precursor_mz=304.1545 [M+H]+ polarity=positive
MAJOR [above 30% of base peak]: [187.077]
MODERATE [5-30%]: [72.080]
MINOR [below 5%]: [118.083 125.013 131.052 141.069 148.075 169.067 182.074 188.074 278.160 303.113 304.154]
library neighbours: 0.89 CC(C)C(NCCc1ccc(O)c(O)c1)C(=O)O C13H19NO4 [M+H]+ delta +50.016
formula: C17H21NO4
fragments: 187.077 C12H11O2+, 125.013 C5H3NO3+, 72.080 C4H10N+
smiles: N(CC(=O)O)(C(=O)C1CC12CCOc1ccccc12)C(C)C
name: 2-(1-{2,3-dihydrospiro[1-benzopyran-4,1'-cyclopropan]-3'-yl}-N-(propan-2-yl)formamido)acetic acid
instrument: Bruker timsTOF Pro 2
collision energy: 20 eV
ccs: 167.4
